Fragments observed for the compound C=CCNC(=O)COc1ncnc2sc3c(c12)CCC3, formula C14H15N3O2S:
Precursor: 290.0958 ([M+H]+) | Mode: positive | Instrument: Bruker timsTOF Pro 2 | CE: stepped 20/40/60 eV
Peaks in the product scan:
s, over 30%: [290.096 / 193.044 / 175.033]
m, 5 to 30%: [205.044 / 166.033 / 138.038 / 104.050 / 77.039]
w, up to 5%: [233.038 / 195.040 / 178.033 / 177.048 / 176.017 / 150.037 / 148.022 / 122.007]
Ion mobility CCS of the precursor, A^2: 169.3
